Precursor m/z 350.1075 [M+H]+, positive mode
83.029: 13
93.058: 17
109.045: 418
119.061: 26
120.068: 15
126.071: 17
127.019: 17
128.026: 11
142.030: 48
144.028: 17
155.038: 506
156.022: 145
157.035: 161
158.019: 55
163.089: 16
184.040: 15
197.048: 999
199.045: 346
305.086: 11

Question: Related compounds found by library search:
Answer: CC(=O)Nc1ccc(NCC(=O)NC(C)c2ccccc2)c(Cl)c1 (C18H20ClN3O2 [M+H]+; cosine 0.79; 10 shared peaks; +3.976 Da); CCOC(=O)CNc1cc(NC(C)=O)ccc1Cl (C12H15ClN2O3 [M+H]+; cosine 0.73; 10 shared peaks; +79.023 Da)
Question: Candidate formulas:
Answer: C17H17ClFN3O2 (+2.6 ppm), C13H21FN3O3PS (-6.6 ppm), C10H22ClF2N5S2 (+8.3 ppm); 84 CHNOPSFCl formulas within 10 ppm
Question: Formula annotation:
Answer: C17H17ClFN3O2
Question: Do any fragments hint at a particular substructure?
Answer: 109.045 = fluorobenzyl
Question: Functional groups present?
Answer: amide, aniline nitrogen, benzene ring, aryl fluoride, aryl chloride
Question: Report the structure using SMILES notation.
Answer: CC(=O)Nc1ccc(NCC(=O)NCc2ccccc2F)c(Cl)c1
Question: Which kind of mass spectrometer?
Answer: Bruker timsTOF Pro 2
Question: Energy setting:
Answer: 40 eV
Question: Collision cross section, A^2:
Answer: 187.6
